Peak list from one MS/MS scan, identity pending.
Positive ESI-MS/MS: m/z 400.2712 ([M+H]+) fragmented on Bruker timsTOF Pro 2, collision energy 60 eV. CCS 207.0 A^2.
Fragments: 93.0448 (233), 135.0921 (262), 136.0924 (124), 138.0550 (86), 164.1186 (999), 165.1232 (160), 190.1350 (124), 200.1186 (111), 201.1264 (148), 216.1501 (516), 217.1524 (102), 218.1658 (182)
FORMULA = C22H33N5O2
SMILES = CCN(C(=O)c1oc(CN)cc1C)C1CCN(c2cc(C)nc(C(C)C)n2)CC1
